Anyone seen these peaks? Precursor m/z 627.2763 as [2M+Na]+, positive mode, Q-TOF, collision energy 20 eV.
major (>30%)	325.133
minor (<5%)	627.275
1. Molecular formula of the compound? C17H19FN2O2
2. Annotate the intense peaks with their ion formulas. 325.133 C17H19FN2NaO2+
